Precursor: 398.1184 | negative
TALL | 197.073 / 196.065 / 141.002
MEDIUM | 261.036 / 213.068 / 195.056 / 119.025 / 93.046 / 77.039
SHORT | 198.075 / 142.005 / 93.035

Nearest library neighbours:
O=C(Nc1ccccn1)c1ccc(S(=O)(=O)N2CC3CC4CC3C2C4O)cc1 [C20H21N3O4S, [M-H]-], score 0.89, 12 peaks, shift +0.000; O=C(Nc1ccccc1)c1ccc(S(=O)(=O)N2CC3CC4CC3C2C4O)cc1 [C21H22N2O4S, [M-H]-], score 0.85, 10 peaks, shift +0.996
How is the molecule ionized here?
[M-H]-
Neutral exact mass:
399.1253
Elemental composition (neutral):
C20H21N3O4S
Peak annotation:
197.073 C12H9N2O-, 195.056 C12H7N2O-, 141.002 C6H5O2S-
What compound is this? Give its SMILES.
O=C(Nc1ccccn1)c1cccc(S(=O)(=O)N2CC3CC4CC3C2C4O)c1
MS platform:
Bruker timsTOF Pro 2
Collision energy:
60 eV
CCS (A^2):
188.8
